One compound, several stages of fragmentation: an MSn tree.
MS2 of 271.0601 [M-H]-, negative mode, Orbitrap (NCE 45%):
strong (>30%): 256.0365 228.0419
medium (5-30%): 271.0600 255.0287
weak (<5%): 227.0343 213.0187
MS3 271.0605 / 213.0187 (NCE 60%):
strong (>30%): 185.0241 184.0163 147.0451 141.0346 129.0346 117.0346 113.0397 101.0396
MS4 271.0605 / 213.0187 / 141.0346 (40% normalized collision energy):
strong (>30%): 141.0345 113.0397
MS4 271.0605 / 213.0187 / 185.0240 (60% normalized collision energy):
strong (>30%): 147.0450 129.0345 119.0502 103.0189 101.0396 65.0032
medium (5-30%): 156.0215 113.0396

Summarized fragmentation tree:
C15H11O5-, minus C3H6O gives C12H5O4-, minus CO gives C11H5O3-
- What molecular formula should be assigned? C15H12O5
- What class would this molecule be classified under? Coumarins and derivatives
- Natural-product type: Shikimates and Phenylpropanoids / Coumarins / Isocoumarins
- Proposed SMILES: COc1cc(O)c2c(=O)oc3cc(O)cc(C)c3c2c1
- Library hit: Alternariol monomethyl ether
